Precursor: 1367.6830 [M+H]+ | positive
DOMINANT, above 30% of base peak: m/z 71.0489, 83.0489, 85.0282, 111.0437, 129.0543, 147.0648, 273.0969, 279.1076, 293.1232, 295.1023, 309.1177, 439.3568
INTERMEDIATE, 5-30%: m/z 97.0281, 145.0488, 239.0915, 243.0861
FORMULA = C65H106O30
FRAGMENTS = 309.1177 C12H21O9+; 293.1232 C12H21O8+; 279.1076 C11H19O8+; 273.0969 C12H17O7+; 147.0648 C6H11O4+; 129.0543 C6H9O3+; 111.0437 C6H7O2+; 85.0282 C4H5O2+
CLASS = Prenol lipids
SMILES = CC1OC(OC2C(CO)OC(OCC3OC(OC(=O)C45CCC(C)(C)CC4C4=CCC6C7(C)CCC(OC8OCC(OC9OC(CO)C(O)C(O)C9O)C(O)C8OC8OC(C)C(O)C(O)C8O)C(C)(C)C7CCC6(C)C4(C)CC5)C(O)C(O)C3O)C(O)C2O)C(O)C(O)C1O
NAME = Hederacolchiside E
INSTRUMENT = Orbitrap ID-X, MSn scans merged into one pseudo-MS2
COLLISION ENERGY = stepped or merged NCE 15/20/40/60
